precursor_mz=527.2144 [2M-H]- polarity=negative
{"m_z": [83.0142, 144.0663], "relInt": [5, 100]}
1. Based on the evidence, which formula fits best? C13H16N2O4
2. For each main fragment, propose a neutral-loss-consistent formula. 144.0663 C6H10NO3-, 83.0142 C4H3O2-
3. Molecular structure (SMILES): O=C(O)CC1COCCN1C(=O)Cc1cccnc1
4. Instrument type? Bruker timsTOF Pro 2
5. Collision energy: 60 eV
6. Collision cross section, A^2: 222.4
